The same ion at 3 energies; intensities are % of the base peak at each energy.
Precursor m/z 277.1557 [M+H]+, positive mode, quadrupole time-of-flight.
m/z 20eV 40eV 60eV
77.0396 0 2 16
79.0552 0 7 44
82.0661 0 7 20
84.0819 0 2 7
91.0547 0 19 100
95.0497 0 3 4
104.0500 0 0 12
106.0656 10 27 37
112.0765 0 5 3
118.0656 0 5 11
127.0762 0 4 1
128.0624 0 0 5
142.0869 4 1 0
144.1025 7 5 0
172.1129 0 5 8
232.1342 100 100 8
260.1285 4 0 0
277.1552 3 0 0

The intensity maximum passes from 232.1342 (C14H18NO2+) at low energy to 91.0547 (C7H7+) at high energy.
fragments	232.1342 C14H18NO2+, 118.0656 C8H8N+, 106.0656 C7H8N+, 104.0500 C7H6N+, 91.0547 C7H7+, 82.0661 C5H8N+, 79.0552 C6H7+, 77.0396 C6H5+
formula	C15H20N2O3
smiles	COC(=O)C1CCN(C(=O)C(N)c2ccccc2)CC1
